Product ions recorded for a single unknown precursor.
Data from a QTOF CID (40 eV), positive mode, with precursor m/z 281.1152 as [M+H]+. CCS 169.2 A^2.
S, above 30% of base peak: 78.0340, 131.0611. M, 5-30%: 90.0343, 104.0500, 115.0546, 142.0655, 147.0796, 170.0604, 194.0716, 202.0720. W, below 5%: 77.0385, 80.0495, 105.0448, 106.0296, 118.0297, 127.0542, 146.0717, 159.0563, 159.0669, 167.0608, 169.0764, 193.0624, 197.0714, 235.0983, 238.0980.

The [M+H]+ assignment implies a neutral mass of 281.1152 - 1.0073 = 280.1079 Da.
Q: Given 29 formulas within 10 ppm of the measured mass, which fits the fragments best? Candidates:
C11H13FN6O2 -1.7 ppm, 99%
C14H12N6O +2.4 ppm, 100%
C12H17N4O2P -3.5 ppm, 94%
C11H16N6OS -9.7 ppm, 92%
Candidate C14H12N6O preferred (+2.4 ppm, RDBE 12); candidates such as C11H13FN6O2 achieve the same coverage only with more heteroatom kinds.
Fragment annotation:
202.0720 C9H8N5O+, loss of C5H5N
197.0714 C12H9N2O+, loss of C2H4N4
169.0764 C11H9N2+, loss of C3H4N4O
106.0296 C6H4NO+, loss of C8H9N5
104.0500 C7H6N+, loss of C7H7N5O
90.0343 C6H4N+, loss of C8H9N5O
80.0495 C5H6N+, loss of C9H7N5O
78.0340 C5H4N+, loss of C9H9N5O
Confirmed: Cc1nnnn1-c1cccc(NC(=O)c2ccccn2)c1 (C14H12N6O).
